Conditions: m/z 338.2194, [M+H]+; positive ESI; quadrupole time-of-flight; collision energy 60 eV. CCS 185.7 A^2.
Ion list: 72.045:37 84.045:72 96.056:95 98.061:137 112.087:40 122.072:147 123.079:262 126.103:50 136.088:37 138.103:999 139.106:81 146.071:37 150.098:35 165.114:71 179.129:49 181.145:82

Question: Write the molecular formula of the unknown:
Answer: C16H27N5O3
Question: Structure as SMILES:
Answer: CC(C)c1n[nH]c(C2CN(CC(=O)NC3CCOCC3)CCO2)n1
